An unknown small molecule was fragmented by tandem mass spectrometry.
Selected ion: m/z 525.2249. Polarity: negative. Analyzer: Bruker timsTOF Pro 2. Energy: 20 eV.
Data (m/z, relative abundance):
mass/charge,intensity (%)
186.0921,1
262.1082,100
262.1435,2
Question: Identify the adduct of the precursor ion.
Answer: [2M-H]-
Question: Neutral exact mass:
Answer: 263.1158
Question: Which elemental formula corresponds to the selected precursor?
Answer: C28H33N2O8-
Question: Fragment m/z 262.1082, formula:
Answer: C14H16NO4-
Question: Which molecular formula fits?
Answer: C14H17NO4
Question: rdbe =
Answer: 7
Question: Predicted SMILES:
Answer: COCc1ccc(C(=O)N2CCCC2C(=O)O)cc1
